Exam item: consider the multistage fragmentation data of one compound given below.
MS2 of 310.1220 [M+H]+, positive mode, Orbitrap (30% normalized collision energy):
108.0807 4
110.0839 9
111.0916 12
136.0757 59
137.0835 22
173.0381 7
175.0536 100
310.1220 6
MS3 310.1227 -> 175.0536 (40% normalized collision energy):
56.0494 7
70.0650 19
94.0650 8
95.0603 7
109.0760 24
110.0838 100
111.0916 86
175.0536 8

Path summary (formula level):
C14H20N3O3S+ -(C8H9NO)-> C6H11N2O2S+
Based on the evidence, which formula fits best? C14H19N3O3S. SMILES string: CCc1ccc(O)c(NS(=O)(=O)c2c(C)nn(C)c2C)c1.
